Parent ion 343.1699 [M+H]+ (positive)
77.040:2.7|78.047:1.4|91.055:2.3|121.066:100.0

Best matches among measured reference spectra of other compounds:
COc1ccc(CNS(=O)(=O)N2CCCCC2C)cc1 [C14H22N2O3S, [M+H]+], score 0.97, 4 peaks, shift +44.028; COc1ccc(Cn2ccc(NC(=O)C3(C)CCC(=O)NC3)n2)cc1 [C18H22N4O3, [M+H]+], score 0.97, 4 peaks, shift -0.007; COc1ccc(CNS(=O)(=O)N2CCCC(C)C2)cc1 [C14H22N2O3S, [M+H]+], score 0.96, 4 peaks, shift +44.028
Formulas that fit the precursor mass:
C13H27FN2O5S (+0.4 ppm), C15H24FN4O2P (+1.6 ppm), C16H26N2O4S (+3.8 ppm); 54 CHNOPSFCl formulas within 10 ppm
Give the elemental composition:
C16H26N2O4S
Which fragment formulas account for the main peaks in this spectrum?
121.066 C8H9O+
Propose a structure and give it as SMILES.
COCCS(=O)(=O)N1CCCN(Cc2ccc(OC)cc2)CC1
Assigned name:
1-(2-methoxyethanesulfonyl)-4-[(4-methoxyphenyl)methyl]-1,4-diazepane
Which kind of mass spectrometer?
Bruker timsTOF Pro 2
Collision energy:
40 eV
Collision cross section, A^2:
178.1
